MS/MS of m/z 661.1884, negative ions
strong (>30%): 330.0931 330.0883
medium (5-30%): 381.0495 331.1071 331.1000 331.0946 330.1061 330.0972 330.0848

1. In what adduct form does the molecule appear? [2M-H]-
2. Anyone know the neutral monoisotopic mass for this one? 331.0991
3. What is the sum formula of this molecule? C16H17N3O3S
4. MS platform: Bruker timsTOF Pro 2
5. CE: 20 eV
6. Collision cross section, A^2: 250.6
